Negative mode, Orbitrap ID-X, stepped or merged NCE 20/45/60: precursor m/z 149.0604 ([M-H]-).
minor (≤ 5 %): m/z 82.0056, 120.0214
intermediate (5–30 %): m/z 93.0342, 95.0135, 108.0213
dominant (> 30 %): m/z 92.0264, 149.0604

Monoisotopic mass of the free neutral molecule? 150.0681
Which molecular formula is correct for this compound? C9H10O2
Chemical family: Organooxygen compounds / Carbonyl compounds
SMILES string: CCC(=O)c1ccc(O)cc1
Putative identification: 4'-Hydroxypropiophenone
